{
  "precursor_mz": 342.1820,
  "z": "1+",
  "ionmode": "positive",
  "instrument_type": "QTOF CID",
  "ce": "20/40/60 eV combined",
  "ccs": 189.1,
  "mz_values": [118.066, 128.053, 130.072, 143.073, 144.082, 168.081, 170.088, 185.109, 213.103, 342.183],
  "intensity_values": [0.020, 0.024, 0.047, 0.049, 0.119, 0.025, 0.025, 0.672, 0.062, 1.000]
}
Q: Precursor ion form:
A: [M+H]+
Q: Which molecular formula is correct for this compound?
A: C19H23N3O3
Q: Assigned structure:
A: Cc1nn(-c2ccccc2)c(C)c1CC(=O)N1CCC(C(=O)O)CC1
Q: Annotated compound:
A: 1-[2-(3,5-dimethyl-1-phenyl-1H-pyrazol-4-yl)acetyl]piperidine-4-carboxylic acid
